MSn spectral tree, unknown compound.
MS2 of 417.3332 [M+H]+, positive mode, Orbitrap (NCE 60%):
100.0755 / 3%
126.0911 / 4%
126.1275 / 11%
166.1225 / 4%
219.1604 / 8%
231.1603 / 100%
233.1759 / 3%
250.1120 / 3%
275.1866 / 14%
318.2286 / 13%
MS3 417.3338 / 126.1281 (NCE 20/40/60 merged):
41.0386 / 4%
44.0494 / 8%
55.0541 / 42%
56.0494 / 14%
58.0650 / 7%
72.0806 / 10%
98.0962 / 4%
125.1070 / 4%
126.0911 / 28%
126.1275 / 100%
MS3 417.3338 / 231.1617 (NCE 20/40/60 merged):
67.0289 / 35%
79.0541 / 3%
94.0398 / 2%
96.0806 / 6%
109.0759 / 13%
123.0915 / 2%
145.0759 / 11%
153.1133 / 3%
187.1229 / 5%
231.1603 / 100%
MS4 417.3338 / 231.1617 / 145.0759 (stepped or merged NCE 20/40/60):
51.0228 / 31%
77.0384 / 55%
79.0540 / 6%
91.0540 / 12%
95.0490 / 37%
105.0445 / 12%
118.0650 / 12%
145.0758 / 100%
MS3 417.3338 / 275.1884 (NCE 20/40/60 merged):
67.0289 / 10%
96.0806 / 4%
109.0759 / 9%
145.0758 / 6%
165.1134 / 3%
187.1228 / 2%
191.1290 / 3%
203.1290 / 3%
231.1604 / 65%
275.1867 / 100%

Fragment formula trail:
C23H41N6O+, minus C15H25N5O gives C8H16N+
C23H41N6O+, minus C8H18N2 gives C15H23N4O+
Empirical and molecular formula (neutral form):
C23H40N6O
Candidate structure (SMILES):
C(C)CNc1cc(N2CCCC(CCC(=O)NCCN3CCCCCC3)C2)ncn1
Identify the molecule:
N-[2-(AZEPAN-1-YL)ETHYL]-3-{1-[6-(PROPYLAMINO)PYRIMIDIN-4-YL]PIPERIDIN-3-YL}PROPANAMIDE
